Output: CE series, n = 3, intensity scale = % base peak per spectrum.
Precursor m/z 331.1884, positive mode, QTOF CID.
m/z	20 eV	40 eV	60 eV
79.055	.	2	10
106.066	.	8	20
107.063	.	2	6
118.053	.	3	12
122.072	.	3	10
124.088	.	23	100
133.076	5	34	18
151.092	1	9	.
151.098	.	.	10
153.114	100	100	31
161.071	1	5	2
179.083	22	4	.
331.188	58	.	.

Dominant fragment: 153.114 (C7H13N4+) at low energy, 124.088 (C6H10N3+) at high energy.
ADDUCT	[M+H]+
FRAGMENTS	179.083 C9H11N2O2+, 153.114 C7H13N4+, 133.076 C8H9N2+, 124.088 C6H10N3+, 118.053 C7H6N2+, 106.066 C7H8N+
FORMULA	C16H22N6O2
SMILES	Cc1nc(C2CCN(C(=O)c3c[nH]nc3C3CCOCC3)C2)n[nH]1
